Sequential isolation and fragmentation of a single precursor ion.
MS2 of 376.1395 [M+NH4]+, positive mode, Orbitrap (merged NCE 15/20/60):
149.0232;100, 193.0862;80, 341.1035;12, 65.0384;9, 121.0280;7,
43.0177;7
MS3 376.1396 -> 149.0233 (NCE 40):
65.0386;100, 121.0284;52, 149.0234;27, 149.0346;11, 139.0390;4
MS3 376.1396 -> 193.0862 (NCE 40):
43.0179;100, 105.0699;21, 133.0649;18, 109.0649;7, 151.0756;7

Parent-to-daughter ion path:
C19H22NO7+ -(C11H17NO4)-> C8H5O3+
C19H22NO7+ -(C8H9NO4)-> C11H13O3+
1. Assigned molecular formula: C19H18O7
2. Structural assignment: CC(=O)c1cc(C(O)C(C)O)ccc1OC(=O)c1ccc2c(c1)OCO2
